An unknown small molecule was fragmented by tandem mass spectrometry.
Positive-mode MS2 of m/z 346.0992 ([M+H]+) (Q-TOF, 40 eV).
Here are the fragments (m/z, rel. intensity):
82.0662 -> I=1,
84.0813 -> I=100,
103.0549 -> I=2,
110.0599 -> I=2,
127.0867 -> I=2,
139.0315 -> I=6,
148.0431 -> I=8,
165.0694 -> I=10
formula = C14H20ClN3O3S
name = N-[2-(3-chlorophenyl)ethyl]-3-sulfamoylpiperidine-1-carboxamide
smiles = NS(=O)(=O)C1CCCN(C(=O)NCCc2cccc(Cl)c2)C1
